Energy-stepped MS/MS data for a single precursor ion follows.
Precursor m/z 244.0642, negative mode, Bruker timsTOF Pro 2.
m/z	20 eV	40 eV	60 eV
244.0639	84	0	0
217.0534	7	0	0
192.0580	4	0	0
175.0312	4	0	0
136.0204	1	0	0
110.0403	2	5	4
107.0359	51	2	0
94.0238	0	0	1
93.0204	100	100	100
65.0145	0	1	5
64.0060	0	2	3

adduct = [M-H]-
fragments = 107.0359 C4H3N4-; 93.0204 C3HN4-
formula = C11H8FN5O
smiles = N#Cc1nncn1CC(=O)Nc1ccc(F)cc1
name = 2-(3-cyano-4H-1,2,4-triazol-4-yl)-N-(4-fluorophenyl)acetamide
